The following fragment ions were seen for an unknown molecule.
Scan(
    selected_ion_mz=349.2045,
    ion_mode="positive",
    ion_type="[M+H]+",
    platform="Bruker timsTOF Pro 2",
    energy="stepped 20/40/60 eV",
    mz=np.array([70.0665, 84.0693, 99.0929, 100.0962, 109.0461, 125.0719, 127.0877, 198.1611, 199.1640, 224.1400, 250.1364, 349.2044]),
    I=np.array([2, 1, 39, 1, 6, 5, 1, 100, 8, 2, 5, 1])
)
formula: C18H25FN4O2
smiles: O=C(CN1CCN(C(=O)NCc2ccc(F)cc2)CC1)N1CCCC1
